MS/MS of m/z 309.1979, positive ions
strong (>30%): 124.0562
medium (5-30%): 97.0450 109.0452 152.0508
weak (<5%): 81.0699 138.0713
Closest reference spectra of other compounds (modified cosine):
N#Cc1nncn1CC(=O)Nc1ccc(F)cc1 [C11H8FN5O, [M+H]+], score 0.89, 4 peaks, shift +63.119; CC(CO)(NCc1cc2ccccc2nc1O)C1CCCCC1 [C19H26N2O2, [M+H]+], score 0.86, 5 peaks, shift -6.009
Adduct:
[M+H]+
Formula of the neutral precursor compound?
C17H25FN2O2
Suggested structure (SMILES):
CC(C)(C)C1OCCC1CNC(C(N)=O)c1ccc(F)cc1
MS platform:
Bruker timsTOF Pro 2
Energy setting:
40 eV
Collision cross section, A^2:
173.0
